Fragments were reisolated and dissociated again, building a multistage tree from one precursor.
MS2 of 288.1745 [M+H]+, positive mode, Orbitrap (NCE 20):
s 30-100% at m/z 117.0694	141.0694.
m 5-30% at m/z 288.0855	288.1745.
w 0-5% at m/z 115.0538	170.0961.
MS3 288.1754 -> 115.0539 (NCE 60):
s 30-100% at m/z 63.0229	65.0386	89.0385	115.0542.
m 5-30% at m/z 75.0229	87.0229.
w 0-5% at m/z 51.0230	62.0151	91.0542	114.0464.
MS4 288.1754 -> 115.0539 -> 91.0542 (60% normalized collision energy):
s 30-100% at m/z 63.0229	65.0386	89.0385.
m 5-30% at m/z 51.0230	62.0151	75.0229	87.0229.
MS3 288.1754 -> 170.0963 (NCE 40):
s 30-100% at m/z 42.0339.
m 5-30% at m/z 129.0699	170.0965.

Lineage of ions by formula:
C21H22N+ -(C12H15N)-> C9H7+ -(C2)-> C7H7+
C21H22N+ -(C9H10)-> C12H12N+
Formula	C21H21N
Class	Benzenoids > Naphthalenes
Name	Naftifine
Smiles	CN(CC=Cc1ccccc1)Cc1cccc2ccccc12
